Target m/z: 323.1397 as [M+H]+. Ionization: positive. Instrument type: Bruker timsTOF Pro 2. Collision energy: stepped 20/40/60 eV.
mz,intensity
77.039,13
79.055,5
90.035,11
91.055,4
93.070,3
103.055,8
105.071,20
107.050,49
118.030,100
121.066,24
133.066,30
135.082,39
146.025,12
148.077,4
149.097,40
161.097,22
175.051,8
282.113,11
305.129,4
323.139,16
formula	C19H18N2O3
smiles	CCOc1ccc(C2CC2NC(=O)c2nccc3occc23)cc1
